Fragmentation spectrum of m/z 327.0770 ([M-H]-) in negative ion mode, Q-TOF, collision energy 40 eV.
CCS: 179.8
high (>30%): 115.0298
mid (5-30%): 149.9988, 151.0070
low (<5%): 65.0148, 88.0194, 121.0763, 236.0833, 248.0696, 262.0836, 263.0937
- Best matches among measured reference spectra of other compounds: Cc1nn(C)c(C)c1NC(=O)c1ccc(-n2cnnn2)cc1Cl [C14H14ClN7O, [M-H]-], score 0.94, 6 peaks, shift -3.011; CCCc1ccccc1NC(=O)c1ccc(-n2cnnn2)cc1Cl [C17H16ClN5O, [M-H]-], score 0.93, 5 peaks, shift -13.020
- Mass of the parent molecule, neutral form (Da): 328.0839
- Top-ranked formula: C15H13ClN6O
- Fragmentation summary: 115.0298 C7H3N2-; 88.0194 C6H2N-
- RDBE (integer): 12
- Candidate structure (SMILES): Cc1ccc(NC(=O)c2ccc(-n3cnnn3)cc2Cl)c(C)n1
